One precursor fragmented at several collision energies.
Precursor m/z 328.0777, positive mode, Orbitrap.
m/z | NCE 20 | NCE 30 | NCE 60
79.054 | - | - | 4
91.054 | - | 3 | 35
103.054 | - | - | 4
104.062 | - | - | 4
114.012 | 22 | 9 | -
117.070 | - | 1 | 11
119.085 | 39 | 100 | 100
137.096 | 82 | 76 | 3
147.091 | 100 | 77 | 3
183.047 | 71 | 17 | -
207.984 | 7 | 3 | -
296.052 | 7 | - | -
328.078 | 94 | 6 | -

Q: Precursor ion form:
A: [M+H]+
Q: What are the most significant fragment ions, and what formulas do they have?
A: 183.047 C9H11O2S+; 119.085 C9H11+; 117.070 C9H9+; 114.012 C3H4N3S+
Q: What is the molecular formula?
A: C13H17N3O3S2
Q: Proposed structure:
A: c1(C)cc(C)cc(C)c1S(=O)(=O)Nc1nnc(COC)s1
